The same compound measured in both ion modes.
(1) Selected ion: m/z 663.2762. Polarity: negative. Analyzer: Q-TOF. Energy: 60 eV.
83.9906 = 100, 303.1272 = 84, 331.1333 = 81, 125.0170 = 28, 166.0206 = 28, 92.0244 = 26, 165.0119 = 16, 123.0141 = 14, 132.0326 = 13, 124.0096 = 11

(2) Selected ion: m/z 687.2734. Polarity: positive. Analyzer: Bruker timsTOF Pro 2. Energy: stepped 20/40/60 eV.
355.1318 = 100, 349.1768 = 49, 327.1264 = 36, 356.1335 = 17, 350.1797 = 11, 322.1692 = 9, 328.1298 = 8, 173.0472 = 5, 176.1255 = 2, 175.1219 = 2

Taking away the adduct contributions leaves 332.1417 from 663.2762 as [2M-H]-; 332.1421 from 687.2734 as [2M+Na]+.
FORMULA	C15H20N6OS
FRAGMENTS	from the [2M-H]- precursor, 331.1333 C15H19N6OS-; 166.0206 C5H4N5S-; 125.0170 C5H5N2S-; 124.0096 C5H4N2S-; 83.9906 C3H2NS-
SMILES	CC(C)=CC1C(C(=O)NCc2nc(-c3nn[nH]n3)cs2)C1(C)C
